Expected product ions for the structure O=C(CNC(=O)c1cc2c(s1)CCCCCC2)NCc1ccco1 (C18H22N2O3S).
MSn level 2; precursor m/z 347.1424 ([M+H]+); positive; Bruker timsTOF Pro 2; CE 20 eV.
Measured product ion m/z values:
81.034 | 145 "C5H5O+",
193.069 | 1000 "C11H13OS+",
195.066 | 65,
222.095 | 31 "C12H16NOS+",
250.090 | 970 "C13H16NO2S+",
252.087 | 70,
347.143 | 20 "C18H23N2O3S+"
